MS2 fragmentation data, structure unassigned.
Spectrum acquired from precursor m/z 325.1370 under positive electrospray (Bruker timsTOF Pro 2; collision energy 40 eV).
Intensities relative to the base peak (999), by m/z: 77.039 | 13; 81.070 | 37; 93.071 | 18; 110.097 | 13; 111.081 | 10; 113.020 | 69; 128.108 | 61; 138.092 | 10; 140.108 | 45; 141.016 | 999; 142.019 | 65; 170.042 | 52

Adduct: [M+H]+
Neutral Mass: 324.1285
Precursor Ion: C16H19F2N2O3+
Fragments: 141.016 C7H3F2O+; 128.108 C7H14NO+; 113.020 C6H3F2+
Formula: C16H18F2N2O3
Rdbe: 8
Groups: amide; benzene ring; aryl fluoride
Name: 3,5-difluoro-N-(2-{7-oxa-2-azaspiro[3.5]nonan-2-yl}-2-oxoethyl)benzamide
Smiles: O=C(NCC(=O)N1CC2(CCOCC2)C1)c1cc(F)cc(F)c1
